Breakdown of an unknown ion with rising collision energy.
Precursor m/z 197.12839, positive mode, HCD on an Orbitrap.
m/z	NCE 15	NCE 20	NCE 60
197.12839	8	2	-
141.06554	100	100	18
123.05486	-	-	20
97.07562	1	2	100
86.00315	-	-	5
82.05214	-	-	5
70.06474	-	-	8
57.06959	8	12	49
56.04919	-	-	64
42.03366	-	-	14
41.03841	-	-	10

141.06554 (C6H9N2O2+) rules the low-energy spectrum, and 97.07562 (C5H9N2+) rules the high-energy one.
- Name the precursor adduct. [M+H]+
- What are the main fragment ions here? 141.06554 C6H9N2O2+, 123.05486 C6H7N2O+, 97.07562 C5H9N2+, 57.06959 C4H9+
- What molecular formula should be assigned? C10H16N2O2
- Compound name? 1-tert-butyl-3,5-dimethyl-1H-pyrazole-4-carboxylic acid
- Assigned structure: Cc1nn(C(C)(C)C)c(C)c1C(=O)O
